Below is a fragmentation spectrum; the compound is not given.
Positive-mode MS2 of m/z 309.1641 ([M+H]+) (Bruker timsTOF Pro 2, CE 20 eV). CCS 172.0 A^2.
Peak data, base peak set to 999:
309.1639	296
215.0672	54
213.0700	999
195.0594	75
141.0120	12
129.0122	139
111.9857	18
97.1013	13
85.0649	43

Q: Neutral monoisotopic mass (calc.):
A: 308.1558
Q: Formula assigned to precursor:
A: C16H25N2O2S+
Q: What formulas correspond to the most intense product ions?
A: 213.0700 C9H13N2O2S+, 195.0594 C9H11N2OS+, 129.0122 C4H5N2OS+, 85.0649 C5H9O+
Q: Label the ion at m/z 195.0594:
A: C9H11N2OS+
Q: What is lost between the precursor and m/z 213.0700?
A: C7H12
Q: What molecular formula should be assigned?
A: C16H24N2O2S
Q: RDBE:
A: 6
Q: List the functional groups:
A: amide, thiazole
Q: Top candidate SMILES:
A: N(CC1CCCO1)(C(=O)c1cscn1)C1CCC(C)CC1
